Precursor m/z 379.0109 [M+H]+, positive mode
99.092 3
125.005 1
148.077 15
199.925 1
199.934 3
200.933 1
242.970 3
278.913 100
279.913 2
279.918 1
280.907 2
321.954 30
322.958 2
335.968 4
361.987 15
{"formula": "C13H16BrFN2O3S", "precursor_ion": "C13H17BrFN2O3S+", "fragments": "361.987 C13H14BrFNO3S+, 321.954 C10H10BrFNO3S+, 278.913 C8H5BrFO3S+", "smiles": "S(C)(=O)(=O)c1cc(Br)cc(C(=O)N2CCNC(C)C2)c1F", "name": "1-(5-bromo-2-fluoro-3-methanesulfonylbenzoyl)-3-methylpiperazine", "instrument": "Bruker timsTOF Pro 2", "collision_energy": "40 eV", "ccs": "201.7"}
